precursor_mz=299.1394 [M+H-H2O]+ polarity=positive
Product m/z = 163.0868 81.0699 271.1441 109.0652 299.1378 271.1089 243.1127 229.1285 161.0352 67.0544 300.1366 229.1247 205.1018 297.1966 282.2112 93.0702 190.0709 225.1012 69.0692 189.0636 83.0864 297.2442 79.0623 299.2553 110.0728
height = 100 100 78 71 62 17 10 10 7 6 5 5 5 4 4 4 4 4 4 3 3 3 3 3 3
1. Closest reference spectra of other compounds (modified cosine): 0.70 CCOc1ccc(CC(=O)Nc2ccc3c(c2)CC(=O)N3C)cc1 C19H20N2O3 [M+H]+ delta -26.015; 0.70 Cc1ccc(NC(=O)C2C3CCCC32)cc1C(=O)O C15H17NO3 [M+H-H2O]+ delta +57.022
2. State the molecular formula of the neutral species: C17H20N2O4
3. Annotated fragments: 271.1441 C16H19N2O2+, 271.1089 C15H15N2O3+, 243.1127 C14H15N2O2+, 163.0868 C9H11N2O+, 161.0352 C8H5N2O2+, 109.0652 C7H9O+, 81.0699 C6H9+, 67.0544 C5H7+
4. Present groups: carboxylic acid, amide, nitrile, benzene ring
5. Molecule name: 1-{[(5-cyano-2-ethoxyphenyl)carbamoyl]methyl}cyclopentane-1-carboxylic acid
6. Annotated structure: CCOc1ccc(C#N)cc1NC(=O)CC1(C(=O)O)CCCC1
7. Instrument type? Bruker timsTOF Pro 2
8. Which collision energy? 20 eV
9. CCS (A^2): 178.6
